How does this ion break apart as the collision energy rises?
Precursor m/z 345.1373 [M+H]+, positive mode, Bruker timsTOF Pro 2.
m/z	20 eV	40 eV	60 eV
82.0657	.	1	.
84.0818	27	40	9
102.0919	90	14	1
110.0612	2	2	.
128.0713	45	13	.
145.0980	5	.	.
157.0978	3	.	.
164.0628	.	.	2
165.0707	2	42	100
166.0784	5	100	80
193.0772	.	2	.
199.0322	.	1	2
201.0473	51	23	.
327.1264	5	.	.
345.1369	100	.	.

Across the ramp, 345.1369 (C19H22ClN2O2+) is the base peak at the low end and 165.0707 (C13H9+) at the high end.
Q: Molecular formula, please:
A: C19H21ClN2O2
Q: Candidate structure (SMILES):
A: O=C(NCc1ccccc1-c1ccc(Cl)cc1)N1CCC(O)CC1
